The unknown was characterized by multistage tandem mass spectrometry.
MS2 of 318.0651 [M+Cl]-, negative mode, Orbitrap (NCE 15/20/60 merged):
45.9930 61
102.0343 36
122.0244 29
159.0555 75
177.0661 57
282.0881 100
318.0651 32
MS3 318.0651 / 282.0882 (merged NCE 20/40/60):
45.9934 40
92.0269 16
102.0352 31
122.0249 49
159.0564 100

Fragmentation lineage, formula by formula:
C15H13ClN3O3-, minus ClH gives C15H12N3O3-
Q: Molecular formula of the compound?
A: C15H13N3O3
Q: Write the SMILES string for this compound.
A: C1(=O)c2ccccc2NC(c2ccc([N+](=O)[O-])cc2)N1C
